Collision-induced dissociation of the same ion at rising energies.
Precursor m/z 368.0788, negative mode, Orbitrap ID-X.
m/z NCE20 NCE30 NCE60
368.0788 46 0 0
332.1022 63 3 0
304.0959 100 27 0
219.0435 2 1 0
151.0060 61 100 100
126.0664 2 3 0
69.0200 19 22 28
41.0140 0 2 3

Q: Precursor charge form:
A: [M+Cl]-
Q: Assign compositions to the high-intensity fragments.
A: 332.1022 C14H15ClN7O-, 69.0200 CHN4-
Q: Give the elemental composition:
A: C14H16ClN7O
Q: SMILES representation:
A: O=C(CCCn1cnnn1)NCCn1cnc2cc(Cl)ccc21
